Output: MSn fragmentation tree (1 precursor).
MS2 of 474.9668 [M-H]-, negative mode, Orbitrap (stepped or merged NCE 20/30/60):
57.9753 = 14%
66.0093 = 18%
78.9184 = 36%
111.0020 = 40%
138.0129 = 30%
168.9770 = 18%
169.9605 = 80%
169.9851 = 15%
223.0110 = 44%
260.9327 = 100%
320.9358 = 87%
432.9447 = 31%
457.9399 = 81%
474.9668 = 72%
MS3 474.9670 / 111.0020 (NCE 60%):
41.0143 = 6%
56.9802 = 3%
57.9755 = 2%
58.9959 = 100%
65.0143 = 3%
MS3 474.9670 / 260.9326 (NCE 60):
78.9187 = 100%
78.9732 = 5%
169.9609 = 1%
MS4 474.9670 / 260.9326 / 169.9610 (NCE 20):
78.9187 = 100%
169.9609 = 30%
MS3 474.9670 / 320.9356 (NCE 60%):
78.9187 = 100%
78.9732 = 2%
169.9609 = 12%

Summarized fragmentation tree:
C14H16BrN6O2S3-, minus C10H13BrN4O2S2 gives C4H3N2S-
C14H16BrN6O2S3-, minus C5H6N4S gives C9H10BrN2O2S2-
formula: C14H17BrN6O2S3
name: Ebrotidine
smiles: NC(N)=Nc1nc(CSCCN=CNS(=O)(=O)c2ccc(Br)cc2)cs1
